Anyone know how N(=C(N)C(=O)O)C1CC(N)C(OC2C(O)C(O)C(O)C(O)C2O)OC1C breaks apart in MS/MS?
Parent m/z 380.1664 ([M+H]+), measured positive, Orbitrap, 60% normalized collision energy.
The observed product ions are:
TALL: 70.0647 [C4H8N+]
MEDIUM: 112.0753 [C6H10NO+]; 43.0177 [C2H3O+]
SHORT: 95.0487 [C6H7O+]; 89.0341 [C2H5N2O2+]; 59.0601 [C2H7N2+]; 53.0383 [C4H5+]; 45.0445 [CH5N2+]
